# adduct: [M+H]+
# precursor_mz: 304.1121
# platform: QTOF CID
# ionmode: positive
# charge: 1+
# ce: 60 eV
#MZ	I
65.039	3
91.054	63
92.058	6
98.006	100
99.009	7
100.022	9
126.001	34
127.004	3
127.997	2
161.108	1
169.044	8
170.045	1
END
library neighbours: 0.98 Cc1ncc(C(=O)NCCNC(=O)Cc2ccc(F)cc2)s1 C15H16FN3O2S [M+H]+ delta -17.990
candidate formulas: C7H19ClFN7OS (+1.3 ppm), C15H17N3O2S (+2.2 ppm), C14H22ClNO2S (-3.8 ppm); 44 CHNOPSFCl formulas within 10 ppm
formula: C15H17N3O2S
diagnostic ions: 91.054 = benzyl/tropylium
groups: amide, benzene ring, thiazole
smiles: Cc1ncc(C(=O)NCCNC(=O)Cc2ccccc2)s1
